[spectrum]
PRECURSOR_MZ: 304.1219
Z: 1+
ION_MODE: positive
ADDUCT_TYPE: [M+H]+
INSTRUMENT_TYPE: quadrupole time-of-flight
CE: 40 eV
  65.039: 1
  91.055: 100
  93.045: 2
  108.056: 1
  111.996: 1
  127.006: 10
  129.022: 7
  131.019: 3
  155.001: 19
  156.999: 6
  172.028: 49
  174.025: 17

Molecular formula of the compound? C16H18ClN3O. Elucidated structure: CC(CCc1ccccc1)Nc1ncc(C(N)=O)cc1Cl. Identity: 5-chloro-6-[(4-phenylbutan-2-yl)amino]pyridine-3-carboxamide.
